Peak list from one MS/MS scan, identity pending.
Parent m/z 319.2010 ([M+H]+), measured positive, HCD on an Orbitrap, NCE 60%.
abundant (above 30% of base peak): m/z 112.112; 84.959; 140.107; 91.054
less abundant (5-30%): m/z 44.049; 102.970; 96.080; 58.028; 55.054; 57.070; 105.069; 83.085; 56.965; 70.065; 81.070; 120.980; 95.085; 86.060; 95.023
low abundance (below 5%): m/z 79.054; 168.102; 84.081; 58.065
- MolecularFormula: C18H26N2O3
- Propose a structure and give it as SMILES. c1ccc(CNC(=O)CN2CCCCCCC2=O)c(OCC)c1
